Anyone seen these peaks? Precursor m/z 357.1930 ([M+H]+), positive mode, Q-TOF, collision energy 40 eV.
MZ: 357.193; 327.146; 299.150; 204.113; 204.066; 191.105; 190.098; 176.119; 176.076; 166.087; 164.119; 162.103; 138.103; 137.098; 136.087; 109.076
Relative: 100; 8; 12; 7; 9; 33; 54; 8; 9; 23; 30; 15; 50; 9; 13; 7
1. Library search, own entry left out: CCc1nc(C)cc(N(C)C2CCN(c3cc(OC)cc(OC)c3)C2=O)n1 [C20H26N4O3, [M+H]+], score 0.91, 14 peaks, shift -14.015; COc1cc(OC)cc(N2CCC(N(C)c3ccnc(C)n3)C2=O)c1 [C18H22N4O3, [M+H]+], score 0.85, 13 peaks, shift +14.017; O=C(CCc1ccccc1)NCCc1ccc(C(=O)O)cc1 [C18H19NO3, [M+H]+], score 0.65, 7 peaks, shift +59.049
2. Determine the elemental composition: C19H24N4O3
3. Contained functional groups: lactam, methoxy, benzene ring, pyrimidine
4. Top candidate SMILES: COc1cc(OC)cc(N2CCC(N(C)c3cc(C)nc(C)n3)C2=O)c1
